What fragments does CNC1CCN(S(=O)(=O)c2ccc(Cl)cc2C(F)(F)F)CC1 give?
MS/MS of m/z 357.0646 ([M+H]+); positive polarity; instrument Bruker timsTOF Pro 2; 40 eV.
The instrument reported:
>30%: 242.949 [C7H3ClF3O2S+], 178.988, 251.970 [C8H5ClF2NO2S+]. 5-30%: 175.984, 326.023 [C12H12ClF3NO2S+], 271.976 [C8H6ClF3NO2S+], 199.957 [C7H3ClNO2S+], 169.009.
